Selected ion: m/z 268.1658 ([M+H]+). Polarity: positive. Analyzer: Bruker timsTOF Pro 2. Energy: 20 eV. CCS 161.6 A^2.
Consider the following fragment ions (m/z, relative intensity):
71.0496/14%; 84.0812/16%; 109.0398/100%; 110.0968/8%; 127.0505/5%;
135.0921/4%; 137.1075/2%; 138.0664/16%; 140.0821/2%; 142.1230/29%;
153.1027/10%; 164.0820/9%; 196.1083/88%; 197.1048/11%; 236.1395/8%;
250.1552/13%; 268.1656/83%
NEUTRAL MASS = 267.1583
PRECURSOR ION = C13H22N3O3+
FORMULA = C13H21N3O3
GROUPS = amide, methoxy, morpholine, imidazole
SMILES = COCC1CN(C(=O)c2cn(C)cn2)CC(C)(C)O1
